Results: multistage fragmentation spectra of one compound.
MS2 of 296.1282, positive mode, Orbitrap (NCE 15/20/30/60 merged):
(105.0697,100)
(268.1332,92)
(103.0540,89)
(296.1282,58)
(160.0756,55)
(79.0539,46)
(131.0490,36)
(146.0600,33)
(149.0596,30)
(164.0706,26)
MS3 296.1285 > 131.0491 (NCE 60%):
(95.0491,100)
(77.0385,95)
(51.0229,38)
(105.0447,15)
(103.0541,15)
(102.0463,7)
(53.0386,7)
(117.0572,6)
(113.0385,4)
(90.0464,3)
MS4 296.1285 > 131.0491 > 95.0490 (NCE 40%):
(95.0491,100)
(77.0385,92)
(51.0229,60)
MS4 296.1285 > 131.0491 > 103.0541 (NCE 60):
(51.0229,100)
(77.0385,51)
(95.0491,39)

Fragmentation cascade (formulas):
C18H18NO3+ -(C9H11NO2)-> C9H7O+ -(C3)-> C6H7O+
C18H18NO3+ -(C9H11NO2)-> C9H7O+ -(CO)-> C8H7+
adduct	[M+H]+
formula	C18H17NO3
smiles	O=C(O)c1ccc(CCNC(=O)C2Cc3ccccc32)cc1
